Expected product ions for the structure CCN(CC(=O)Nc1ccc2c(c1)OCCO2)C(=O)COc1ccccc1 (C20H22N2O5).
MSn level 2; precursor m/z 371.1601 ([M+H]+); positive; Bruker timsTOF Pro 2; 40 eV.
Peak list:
> 30 %: 107.051
5–30 %: 77.039 79.056 164.107
≤ 5 %: 163.030 305.072
Collision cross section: 271.9
